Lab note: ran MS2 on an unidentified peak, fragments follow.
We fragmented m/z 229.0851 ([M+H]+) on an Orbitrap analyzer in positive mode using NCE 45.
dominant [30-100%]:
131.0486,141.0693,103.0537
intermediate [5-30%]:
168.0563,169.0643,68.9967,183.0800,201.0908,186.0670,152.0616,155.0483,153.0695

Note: [M+H]+ assumed; M = 229.0851 - 1.0073 = 228.0778 Da.
My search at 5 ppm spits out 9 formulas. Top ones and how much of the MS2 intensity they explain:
C8H13N4O2P +0.9 ppm, 92%
C7H9FN6O2 +3.2 ppm, 92%
C14H12O3 -3.6 ppm, 100%
C5H14FN4O3P -4.1 ppm, 95%
The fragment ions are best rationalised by C14H12O3 (delta -3.6 ppm, RDBE 9).
Peak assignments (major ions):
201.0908 C13H13O2+, loss of carbon monoxide (CO)
183.0800 C13H11O+, loss of CH2O2
169.0643 C12H9O+, loss of C2H4O2
168.0563 C12H8O+, loss of C2H5O2
103.0537 C8H7+, loss of C6H6O3
Proposed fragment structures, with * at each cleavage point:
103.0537 *C=Cc1ccccc1
Identify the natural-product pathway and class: Shikimates and Phenylpropanoids > Styrylpyrones > Kavalactones and derivatives
Output: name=Desmethoxyyangonin; formula=C14H12O3; smiles=c1(C=Cc2ccccc2)cc(OC)cc(=O)o1
